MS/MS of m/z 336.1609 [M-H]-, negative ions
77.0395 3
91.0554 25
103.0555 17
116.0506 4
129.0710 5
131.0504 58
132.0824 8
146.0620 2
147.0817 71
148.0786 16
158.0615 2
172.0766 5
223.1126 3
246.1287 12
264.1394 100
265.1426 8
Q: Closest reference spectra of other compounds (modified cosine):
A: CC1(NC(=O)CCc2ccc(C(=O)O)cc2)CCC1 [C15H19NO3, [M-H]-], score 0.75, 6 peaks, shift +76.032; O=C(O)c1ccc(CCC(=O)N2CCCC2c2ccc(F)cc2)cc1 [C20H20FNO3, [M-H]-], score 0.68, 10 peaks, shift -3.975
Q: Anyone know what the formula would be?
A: C21H23NO3
Q: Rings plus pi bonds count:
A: 11
Q: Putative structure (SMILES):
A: Cc1ccccc1C1(NC(=O)CCc2ccccc2C(=O)O)CCC1
Q: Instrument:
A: Bruker timsTOF Pro 2
Q: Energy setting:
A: 40 eV
Q: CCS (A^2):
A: 181.5
